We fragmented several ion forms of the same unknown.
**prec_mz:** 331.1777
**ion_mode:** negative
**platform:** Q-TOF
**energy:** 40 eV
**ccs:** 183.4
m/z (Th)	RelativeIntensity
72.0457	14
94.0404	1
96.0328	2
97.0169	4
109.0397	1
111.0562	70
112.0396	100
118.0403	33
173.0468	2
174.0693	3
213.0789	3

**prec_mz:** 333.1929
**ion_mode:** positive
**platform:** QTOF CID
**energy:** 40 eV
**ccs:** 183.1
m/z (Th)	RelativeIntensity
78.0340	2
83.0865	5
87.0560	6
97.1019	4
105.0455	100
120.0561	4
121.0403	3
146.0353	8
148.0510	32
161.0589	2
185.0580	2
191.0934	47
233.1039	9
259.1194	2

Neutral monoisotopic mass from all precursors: 332.1850 from 331.1777 as [M-H]-, 332.1856 from 333.1929 as [M+H]+.
1. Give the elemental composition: C17H24N4O3
2. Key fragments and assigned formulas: from the [M+H]+ precursor, 233.1039 C11H13N4O2+; 191.0934 C9H11N4O+; 148.0510 C7H6N3O+; 146.0353 C7H4N3O+; 83.0865 C6H11+
3. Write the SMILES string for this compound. CN(Cc1nc(-c2cccnc2)no1)C(=O)CC(O)CC(C)(C)C
4. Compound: 3-hydroxy-N,5,5-trimethyl-N-{[3-(pyridin-3-yl)-1,2,4-oxadiazol-5-yl]methyl}hexanamide
